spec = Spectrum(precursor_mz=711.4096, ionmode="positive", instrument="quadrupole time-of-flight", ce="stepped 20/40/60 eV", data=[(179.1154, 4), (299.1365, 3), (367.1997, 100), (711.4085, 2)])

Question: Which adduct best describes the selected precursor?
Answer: [2M+Na]+
Question: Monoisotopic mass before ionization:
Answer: 344.2100
Question: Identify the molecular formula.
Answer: C20H28N2O3
Question: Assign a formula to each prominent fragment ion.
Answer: 367.1997 C20H28N2NaO3+; 299.1365 C15H20N2NaO3+; 179.1154 C8H16N2NaO+
Question: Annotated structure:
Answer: NC(=O)CCC1CCCN(C(=O)c2ccccc2OC2CCCC2)C1
